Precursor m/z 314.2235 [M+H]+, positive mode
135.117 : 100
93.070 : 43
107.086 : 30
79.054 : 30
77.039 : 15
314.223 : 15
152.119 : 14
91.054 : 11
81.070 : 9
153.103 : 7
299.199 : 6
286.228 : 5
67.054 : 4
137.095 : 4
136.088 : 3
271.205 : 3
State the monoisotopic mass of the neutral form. 313.2154. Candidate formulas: C19H27N3O (+2.6 ppm), C17H32NO2P (-2.7 ppm), C14H27F4N3 (+6.7 ppm), C12H24FN9 (+7.5 ppm); 11 CHNOPSFCl formulas within 10 ppm. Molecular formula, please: C19H27N3O. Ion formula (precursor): C19H28N3O+. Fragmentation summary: 299.199 C18H25N3O+; 286.228 C18H28N3+; 152.119 C8H14N3+; 135.117 C10H15+; 107.086 C8H11+; 93.070 C7H9+; 81.070 C6H9+; 79.054 C6H7+. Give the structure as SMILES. CC(C)(C)c1ncc(NC(=O)C23CC4CC(CC(C4)C2)C3)cn1. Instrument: Bruker timsTOF Pro 2. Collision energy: 60 eV. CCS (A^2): 188.5.
